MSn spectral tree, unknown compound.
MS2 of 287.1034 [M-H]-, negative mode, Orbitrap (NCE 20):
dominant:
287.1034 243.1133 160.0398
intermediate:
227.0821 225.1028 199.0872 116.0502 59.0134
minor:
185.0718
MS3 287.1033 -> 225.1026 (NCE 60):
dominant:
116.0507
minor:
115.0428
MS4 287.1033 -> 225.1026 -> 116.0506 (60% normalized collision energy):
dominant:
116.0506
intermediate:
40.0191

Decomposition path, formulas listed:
C15H15N2O4- -(CH2O3)-> C14H13N2O- -(C6H7NO)-> C8H6N-
1. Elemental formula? C15H16N2O4
2. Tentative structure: OC(=O)CC1CN(C(=O)c2cc3ccccc3[nH]2)CCO1
